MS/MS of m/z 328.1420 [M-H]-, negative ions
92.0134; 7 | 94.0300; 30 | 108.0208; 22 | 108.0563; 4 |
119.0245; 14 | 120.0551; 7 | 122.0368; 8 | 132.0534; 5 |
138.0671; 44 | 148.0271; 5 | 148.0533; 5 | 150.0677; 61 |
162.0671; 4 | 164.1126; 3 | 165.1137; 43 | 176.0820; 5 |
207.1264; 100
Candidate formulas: C15H27Cl2F2N (+1.3 ppm), C11H22F3N5OS (-1.3 ppm), C16H19N5O3 (+1.5 ppm), C8H24ClN9OS (-6.2 ppm), C14H18F3N5O (+8.9 ppm); 40 CHNOPSFCl formulas within 10 ppm
Anyone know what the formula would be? C16H19N5O3
What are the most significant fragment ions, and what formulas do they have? 207.1264 C10H15N4O-, 165.1137 C8H13N4-, 150.0677 C7H8N3O-, 138.0671 C6H8N3O-, 94.0300 C5H4NO-
Total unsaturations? 10
Propose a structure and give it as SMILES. CC(=O)Nc1c[nH]nc1C1CCCN(C(=O)c2cccnc2O)C1
Which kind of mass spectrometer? Bruker timsTOF Pro 2
Energy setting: 60 eV
CCS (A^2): 174.3
